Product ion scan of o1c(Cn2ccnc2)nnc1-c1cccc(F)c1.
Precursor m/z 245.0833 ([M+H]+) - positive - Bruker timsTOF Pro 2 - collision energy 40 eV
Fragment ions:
123.0246 [100],
95.0298 [46] C6H4F+,
101.0392 [23],
121.0452 [12],
81.0455 [11],
69.0458 [7] C3H5N2+,
75.0234 [6] C6H3+
CCS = 160.8
